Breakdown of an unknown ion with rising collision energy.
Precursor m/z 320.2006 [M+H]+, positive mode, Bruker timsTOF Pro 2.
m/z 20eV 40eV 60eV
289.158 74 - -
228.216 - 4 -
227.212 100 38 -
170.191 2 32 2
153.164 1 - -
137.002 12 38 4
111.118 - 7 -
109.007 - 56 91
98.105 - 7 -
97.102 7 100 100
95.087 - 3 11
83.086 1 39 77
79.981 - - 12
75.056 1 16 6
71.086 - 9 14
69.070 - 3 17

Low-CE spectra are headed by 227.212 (C13H27N2O+); high-CE spectra are headed by 97.102 (C7H13+).
- Formula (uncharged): C14H29N3O3S
- What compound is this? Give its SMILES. CCC(C)(C)C1CCC(NC(=O)CNS(=O)(=O)NC)CC1
